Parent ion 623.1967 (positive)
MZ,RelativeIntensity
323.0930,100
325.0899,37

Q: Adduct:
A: [2M+Na]+
Q: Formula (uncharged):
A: C14H18ClFN2O2
Q: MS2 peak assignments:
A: 323.0930 C14H18ClFN2NaO2+
Q: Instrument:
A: Bruker timsTOF Pro 2
Q: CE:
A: 40 eV
Q: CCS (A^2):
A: 249.7
